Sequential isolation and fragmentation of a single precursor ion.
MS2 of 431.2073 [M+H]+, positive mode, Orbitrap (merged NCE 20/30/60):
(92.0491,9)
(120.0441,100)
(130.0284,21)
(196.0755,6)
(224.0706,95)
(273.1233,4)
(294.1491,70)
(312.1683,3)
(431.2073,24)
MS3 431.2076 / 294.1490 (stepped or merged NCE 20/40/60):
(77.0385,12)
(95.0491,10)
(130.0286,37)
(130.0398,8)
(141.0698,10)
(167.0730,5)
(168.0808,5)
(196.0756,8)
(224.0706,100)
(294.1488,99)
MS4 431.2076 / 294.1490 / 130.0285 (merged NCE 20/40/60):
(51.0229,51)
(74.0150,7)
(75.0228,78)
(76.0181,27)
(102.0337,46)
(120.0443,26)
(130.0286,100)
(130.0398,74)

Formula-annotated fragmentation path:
C25H27N4O3+, minus C6H7N3O gives C19H20NO2+, minus C11H16O gives C8H4NO+
Suggest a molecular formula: C25H26N4O3. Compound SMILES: CCCCCOc1ccc(C2Nc3ccccc3C(=O)N2NC(=O)c2ccncc2)cc1.
